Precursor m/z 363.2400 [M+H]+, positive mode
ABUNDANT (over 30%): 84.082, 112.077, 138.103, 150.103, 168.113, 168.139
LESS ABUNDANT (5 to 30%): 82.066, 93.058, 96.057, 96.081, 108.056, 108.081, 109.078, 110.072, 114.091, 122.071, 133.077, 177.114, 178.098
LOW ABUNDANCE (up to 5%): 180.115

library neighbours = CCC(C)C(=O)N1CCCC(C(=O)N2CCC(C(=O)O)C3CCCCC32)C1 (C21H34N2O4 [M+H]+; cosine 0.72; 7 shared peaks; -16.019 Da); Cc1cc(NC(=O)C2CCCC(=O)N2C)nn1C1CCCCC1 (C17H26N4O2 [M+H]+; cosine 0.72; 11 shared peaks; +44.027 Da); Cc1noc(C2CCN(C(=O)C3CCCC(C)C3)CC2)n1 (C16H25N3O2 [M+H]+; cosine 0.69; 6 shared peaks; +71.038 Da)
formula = C19H30N4O3
fragments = 168.139 C10H18NO+, 150.103 C8H12N3+, 138.103 C7H12N3+, 112.077 C6H10NO+, 84.082 C5H10N+
diagnostic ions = 84.082 = tetrahydropyridinium (piperidine type)
rdbe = 7
smiles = CC(C)(C)C(=O)N1CCCC(C(=O)Nc2cc(C3CCOCC3)[nH]n2)C1
instrument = Bruker timsTOF Pro 2
collision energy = 60 eV
ccs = 187.5
